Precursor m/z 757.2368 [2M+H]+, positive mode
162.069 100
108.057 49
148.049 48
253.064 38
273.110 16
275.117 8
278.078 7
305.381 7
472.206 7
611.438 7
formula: C17H19FN4O3S
fragments: 148.049 C7H6N3O+
smiles: CC(C)S(=O)(=O)N(Cc1cc(-c2cnn(C)c2)no1)c1ccccc1F
instrument: Bruker timsTOF Pro 2
collision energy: 60 eV
ccs: 255.5
